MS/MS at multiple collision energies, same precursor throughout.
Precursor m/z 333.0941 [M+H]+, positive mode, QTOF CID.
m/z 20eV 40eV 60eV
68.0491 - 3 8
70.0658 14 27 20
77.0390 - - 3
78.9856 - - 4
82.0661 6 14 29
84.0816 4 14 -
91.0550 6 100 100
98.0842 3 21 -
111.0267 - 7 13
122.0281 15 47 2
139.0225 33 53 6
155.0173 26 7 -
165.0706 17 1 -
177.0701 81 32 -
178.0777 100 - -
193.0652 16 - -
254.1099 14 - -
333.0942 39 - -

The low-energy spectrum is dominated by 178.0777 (C6H14N2O2S+), the high-energy spectrum by 91.0550 (C7H7+).
- What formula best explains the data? C13H20N2O4S2
- Proposed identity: N-[2-(N-cyclopropyl-4-methylbenzenesulfonamido)ethyl]methanesulfonamide
- Annotated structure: Cc1ccc(S(=O)(=O)N(CCNS(C)(=O)=O)C2CC2)cc1
